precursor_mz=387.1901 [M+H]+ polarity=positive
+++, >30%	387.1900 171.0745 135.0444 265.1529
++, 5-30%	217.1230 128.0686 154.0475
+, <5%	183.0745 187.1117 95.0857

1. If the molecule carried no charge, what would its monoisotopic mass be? 386.1817
2. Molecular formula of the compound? C19H25F3N2O3
3. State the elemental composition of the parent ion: C19H26F3N2O3+
4. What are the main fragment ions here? 265.1529 C12H20F3N2O+, 187.1117 C13H15O+, 183.0745 C6H10F3N2O+, 171.0745 C5H10F3N2O+, 154.0475 C5H7F3NO+, 135.0444 C8H7O2+, 128.0686 C4H9F3N+
5. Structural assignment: CN(CCC(F)(F)F)C(=O)NCC1(c2ccc3c(c2)OCO3)CCCCC1
6. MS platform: Bruker timsTOF Pro 2
7. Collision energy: 20 eV
8. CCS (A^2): 182.8
